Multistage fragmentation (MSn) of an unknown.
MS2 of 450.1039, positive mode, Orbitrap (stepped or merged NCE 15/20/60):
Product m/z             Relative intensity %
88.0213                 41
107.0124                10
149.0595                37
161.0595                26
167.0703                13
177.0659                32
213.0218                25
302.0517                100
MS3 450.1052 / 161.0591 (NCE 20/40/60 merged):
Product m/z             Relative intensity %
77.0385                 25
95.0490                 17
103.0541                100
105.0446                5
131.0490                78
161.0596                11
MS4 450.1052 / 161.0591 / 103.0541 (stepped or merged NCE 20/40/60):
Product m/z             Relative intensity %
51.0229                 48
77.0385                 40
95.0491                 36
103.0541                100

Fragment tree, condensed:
C21H24NO6S2+, minus C11H15NO4S2 gives C10H9O2+, minus C2H2O2 gives C8H7+
1. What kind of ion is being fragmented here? [M+H]+
2. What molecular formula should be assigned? C21H23NO6S2
3. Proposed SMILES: O=S(=O)(c1ccc2c(c1)OCCCO2)N1CCSC(c2ccc3c(c2)OCO3)CC1
